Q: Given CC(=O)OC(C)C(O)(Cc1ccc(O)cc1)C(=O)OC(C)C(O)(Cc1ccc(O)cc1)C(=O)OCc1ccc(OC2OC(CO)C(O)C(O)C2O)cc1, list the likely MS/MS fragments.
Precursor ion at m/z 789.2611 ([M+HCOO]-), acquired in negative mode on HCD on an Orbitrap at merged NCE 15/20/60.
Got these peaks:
m/z 59.0135, intensità 31.6 (C2H3O2-)
m/z 106.0422, intensità 4.0 (C7H6O-)
m/z 107.0500, intensità 2.2 (C7H7O-)
m/z 134.0372, intensità 20.1 (C8H6O2-)
m/z 163.0765, intensità 60.1 (C10H11O2-)
m/z 267.0860, intensità 100.0 (C13H15O6-)
m/z 475.1587, intensità 13.1 (C24H27O10-)
